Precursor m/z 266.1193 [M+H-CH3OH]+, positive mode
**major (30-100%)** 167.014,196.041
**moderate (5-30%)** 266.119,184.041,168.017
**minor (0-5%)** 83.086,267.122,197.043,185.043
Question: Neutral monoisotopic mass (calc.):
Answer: 297.1376
Question: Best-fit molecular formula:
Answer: C15H20FNO4
Question: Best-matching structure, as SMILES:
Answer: COC(CNC(=O)c1ccc(C(=O)O)cc1F)C(C)(C)C
Question: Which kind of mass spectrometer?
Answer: Bruker timsTOF Pro 2
Question: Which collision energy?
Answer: 20 eV
Question: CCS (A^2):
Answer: 158.8
